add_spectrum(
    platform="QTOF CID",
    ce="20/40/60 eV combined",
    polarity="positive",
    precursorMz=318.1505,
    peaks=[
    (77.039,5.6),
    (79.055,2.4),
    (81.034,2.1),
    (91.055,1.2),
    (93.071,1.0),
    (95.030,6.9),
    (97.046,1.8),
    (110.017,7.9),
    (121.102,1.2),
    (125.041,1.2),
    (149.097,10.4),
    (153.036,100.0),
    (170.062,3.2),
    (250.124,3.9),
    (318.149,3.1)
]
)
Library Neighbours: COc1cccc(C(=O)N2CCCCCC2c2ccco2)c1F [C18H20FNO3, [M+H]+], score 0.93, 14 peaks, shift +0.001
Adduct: [M+H]+
Candidate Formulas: C18H20FNO3 (+1.6 ppm), C10H19N7O5 (-4.9 ppm), C13H18F3N5O (-9.8 ppm); 38 CHNOPSFCl formulas within 10 ppm
Formula: C18H20FNO3
Fragments: 250.124 C14H17FNO2+; 153.036 C8H6FO2+; 110.017 C6H3FO+; 95.030 C6H4F+; 77.039 C6H5+
Groups: amide, methoxy, benzene ring, furan, aryl fluoride
Smiles: COc1ccc(C(=O)N2CCCCCC2c2ccco2)c(F)c1
Name: 1-(2-fluoro-4-methoxybenzoyl)-2-(furan-2-yl)azepane
